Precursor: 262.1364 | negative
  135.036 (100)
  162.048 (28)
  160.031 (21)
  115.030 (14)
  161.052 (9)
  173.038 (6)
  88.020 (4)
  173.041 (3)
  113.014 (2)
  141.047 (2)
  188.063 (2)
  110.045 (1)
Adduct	[M-H]-
Formula	C14H18FN3O
Groups	alcohol, benzene ring, pyrimidine, aryl fluoride
Smiles	CC(C)C(CCO)Nc1ncnc2ccc(F)cc12
Name	3-[(6-fluoroquinazolin-4-yl)amino]-4-methylpentan-1-ol
Instrument	Bruker timsTOF Pro 2
Collision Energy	60 eV
Ccs	160.1
